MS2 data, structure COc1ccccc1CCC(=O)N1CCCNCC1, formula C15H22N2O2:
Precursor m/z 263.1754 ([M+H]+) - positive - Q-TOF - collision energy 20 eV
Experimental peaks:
-----
101.108 / 98
121.065 / 28
135.081 / 7
163.075 / 7
220.134 / 18
263.176 / 100
-----
CCS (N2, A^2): 156.2
